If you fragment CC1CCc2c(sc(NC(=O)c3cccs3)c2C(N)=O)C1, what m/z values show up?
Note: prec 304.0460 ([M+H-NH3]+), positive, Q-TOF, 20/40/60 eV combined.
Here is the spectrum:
+++ >30%	110.990, 304.047
++ 5-30%	82.995, 220.043
Ion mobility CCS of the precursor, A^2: 166.7
